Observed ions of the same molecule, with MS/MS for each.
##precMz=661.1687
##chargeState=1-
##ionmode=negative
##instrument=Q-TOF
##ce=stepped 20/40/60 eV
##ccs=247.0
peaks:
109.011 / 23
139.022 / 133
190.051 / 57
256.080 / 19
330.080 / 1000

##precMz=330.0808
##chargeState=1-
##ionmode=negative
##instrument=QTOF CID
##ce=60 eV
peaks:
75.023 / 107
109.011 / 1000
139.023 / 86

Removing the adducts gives 331.0880 from 661.1687 as [2M-H]-; 331.0881 from 330.0808 as [M-H]-.
Q: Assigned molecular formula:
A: C17H17NO4S
Q: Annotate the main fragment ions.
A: from the [2M-H]- precursor, 330.080 C17H16NO4S-; 190.051 C10H8NO3-; 139.022 C7H7OS-
Q: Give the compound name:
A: 3-[2-({4H,6H,7H-thieno[3,2-c]pyran-2-yl}formamido)ethyl]benzoic acid
Q: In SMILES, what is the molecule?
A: C1Cc2sc(C(=O)NCCc3cccc(C(=O)O)c3)cc2CO1
